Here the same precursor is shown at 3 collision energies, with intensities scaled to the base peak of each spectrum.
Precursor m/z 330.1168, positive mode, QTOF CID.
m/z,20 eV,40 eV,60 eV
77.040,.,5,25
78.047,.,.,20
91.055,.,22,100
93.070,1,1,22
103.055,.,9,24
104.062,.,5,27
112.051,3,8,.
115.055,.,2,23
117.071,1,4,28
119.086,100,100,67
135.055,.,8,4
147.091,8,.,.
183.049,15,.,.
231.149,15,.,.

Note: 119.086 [C9H11+] is the top peak at low CE, replaced by 91.055 [C7H7+] once the energy is high.
Adduct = [M+H-H2O]+
Formula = C18H21NO4S
Name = 2-{2-[(2,4,6-trimethylbenzenesulfonamido)methyl]phenyl}acetic acid
Smiles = Cc1cc(C)c(S(=O)(=O)NCc2ccccc2CC(=O)O)c(C)c1
